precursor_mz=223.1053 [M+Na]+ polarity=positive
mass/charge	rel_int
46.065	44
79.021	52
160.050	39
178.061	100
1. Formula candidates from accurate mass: C9H16N2O3 (-0.1 ppm)
2. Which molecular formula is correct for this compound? C9H16N2O3
3. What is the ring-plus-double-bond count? 3
4. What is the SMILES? CN(C)C(=O)N1CCC(C(=O)O)CC1
5. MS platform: Orbitrap ID-X
6. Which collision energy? 30% (normalized)
